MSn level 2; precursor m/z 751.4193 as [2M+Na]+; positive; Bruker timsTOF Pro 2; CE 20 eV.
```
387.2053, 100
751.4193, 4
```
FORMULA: C23H28N2O2
